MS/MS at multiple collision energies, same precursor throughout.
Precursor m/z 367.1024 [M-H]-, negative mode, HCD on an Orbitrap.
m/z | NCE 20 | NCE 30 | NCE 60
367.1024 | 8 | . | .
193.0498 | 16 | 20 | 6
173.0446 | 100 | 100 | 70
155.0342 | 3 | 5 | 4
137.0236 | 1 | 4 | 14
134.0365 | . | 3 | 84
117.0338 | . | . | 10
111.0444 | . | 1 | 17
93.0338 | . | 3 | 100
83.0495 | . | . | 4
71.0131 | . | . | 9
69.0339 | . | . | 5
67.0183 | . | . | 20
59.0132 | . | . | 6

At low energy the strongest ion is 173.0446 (C7H9O5-), but at high energy 93.0338 (C6H5O-) outgrows it.
{"fragments": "193.0498 C10H9O4-; 173.0446 C7H9O5-; 137.0236 C7H5O3-; 134.0365 C8H6O2-; 117.0338 C8H5O-; 111.0444 C6H7O2-; 93.0338 C6H5O-; 67.0183 C4H3O-", "formula": "C17H20O9", "np_class": "Shikimates and Phenylpropanoids; Phenylpropanoids (C6-C3)", "name": "4-Feruloylquinic acid", "smiles": "COc1cc(C=CC(=O)OC2C(O)CC(O)(C(=O)O)CC2O)ccc1O"}
